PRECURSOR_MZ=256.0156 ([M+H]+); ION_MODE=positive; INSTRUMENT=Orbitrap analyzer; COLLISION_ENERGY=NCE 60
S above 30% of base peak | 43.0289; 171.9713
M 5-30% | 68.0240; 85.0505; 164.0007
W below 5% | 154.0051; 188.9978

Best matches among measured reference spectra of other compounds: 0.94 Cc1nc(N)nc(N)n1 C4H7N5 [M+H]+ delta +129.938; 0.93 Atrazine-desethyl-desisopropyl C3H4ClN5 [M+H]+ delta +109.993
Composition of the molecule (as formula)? C9H7Cl2N5
So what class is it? Halobenzenes
Please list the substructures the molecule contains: benzene ring, aryl chloride
Can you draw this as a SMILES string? c1c(Cl)ccc(Cl)c1-c1nc(N)nc(N)n1
Assigned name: Irsogladine
